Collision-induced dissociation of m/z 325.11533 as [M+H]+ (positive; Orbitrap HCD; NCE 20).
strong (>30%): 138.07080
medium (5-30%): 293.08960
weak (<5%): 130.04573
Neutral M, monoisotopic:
324.1086
Top-ranked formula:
C16H15F3N2O2
Parent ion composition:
C16H16F3N2O2+
Can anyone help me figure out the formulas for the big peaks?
293.08960 C15H12F3N2O+; 138.07080 C8H9FN+
SMILES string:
COC(CNC(=O)Nc1c(F)cccc1F)c1cccc(F)c1
